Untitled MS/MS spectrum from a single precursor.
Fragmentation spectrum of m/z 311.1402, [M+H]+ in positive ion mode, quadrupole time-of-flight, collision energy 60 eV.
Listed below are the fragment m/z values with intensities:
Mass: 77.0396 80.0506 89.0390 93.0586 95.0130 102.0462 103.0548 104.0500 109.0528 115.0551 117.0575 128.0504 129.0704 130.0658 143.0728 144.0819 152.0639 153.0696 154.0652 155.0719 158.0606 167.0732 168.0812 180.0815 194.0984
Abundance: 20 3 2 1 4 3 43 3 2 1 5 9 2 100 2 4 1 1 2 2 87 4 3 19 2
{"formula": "C18H18N2O3", "smiles": "Cc1[nH]c2ccccc2c1C(=O)N1CCOC(c2ccco2)C1"}
